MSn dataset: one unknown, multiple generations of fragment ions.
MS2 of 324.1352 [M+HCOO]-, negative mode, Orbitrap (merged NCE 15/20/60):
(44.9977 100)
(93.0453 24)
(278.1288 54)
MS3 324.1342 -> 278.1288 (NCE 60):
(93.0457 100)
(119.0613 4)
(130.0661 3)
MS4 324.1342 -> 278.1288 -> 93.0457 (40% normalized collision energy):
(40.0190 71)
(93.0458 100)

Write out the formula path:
C18H18N3O3- -(CH2O2)-> C17H16N3O- -(C12H11NO)-> C5H5N2-
So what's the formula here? C17H17N3O. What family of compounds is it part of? Indoles and derivatives / N-alkylindoles. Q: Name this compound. Ramosetron. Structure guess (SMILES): Cn1cc(C(=O)C2CCc3nc[nH]c3C2)c2ccccc21.
